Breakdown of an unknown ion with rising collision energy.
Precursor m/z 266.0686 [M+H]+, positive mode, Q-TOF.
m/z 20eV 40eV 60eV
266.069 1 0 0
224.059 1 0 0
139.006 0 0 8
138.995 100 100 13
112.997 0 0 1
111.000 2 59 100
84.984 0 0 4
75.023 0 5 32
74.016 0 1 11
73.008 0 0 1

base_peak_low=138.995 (C7H4ClO+); base_peak_high=111.000 (C6H4Cl+)
fragments	138.995 C7H4ClO+; 111.000 C6H4Cl+; 75.023 C6H3+; 74.016 C6H2+
formula	C12H12ClN3O2
smiles	Cc1nc(CN(C)C(=O)c2ccccc2Cl)no1
name	2-chloro-N-methyl-N-[(5-methyl-1,2,4-oxadiazol-3-yl)methyl]benzamide
